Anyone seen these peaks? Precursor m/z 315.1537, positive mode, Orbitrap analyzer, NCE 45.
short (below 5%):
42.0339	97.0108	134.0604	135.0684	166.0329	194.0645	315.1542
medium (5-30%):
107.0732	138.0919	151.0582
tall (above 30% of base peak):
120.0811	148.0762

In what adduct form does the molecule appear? [M+H]+
Empirical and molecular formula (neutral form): C18H22N2OS
Structural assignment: CN(C)c1cccc(C(=O)N2CCC(c3ccsc3)CC2)c1
